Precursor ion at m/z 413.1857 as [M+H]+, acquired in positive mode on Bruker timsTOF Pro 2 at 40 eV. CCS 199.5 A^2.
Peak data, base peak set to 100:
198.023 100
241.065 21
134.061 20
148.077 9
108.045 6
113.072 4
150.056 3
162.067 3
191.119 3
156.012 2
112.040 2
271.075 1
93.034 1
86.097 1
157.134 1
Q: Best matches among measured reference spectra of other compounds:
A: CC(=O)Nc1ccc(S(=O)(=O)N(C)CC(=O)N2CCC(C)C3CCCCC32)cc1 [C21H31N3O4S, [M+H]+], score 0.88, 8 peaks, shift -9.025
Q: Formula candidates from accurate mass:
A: C18H34ClO6P (+0.7 ppm), C18H28N4O5S (+0.9 ppm), C25H29ClO3 (-5.1 ppm); 127 CHNOPSFCl formulas within 10 ppm
Q: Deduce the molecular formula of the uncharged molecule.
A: C18H28N4O5S
Q: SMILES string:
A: CCN(CC)C(=O)CN(C)C(=O)CN(C)S(=O)(=O)c1ccc(NC(C)=O)cc1
